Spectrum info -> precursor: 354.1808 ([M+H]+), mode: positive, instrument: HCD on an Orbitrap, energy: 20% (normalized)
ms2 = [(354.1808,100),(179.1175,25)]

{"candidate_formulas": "C17H27ClF3NO (+0.6 ppm), C20H23N3O3 (-1.2 ppm), C11H25FN7O3P (-1.5 ppm), C13H29ClN5O2P (-3.4 ppm); 23 CHNOPSFCl formulas within 5 ppm", "formula": "C20H23N3O3", "fragments": "179.1175 C10H15N2O+", "rdbe": "11", "groups": "amide; benzene ring; furan; imidazole", "smiles": "CCn1ccnc1C1OCCCC1NC(=O)c1oc2ccccc2c1C"}
